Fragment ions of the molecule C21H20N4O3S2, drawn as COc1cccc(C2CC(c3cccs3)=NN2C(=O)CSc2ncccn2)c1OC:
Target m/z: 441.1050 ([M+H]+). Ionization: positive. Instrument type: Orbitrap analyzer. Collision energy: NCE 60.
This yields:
98.006 -> I=6
113.017 -> I=7
124.021 -> I=4
125.017 -> I=100
126.037 -> I=3
153.012 -> I=41
166.086 -> I=3
257.051 -> I=3
272.075 -> I=3
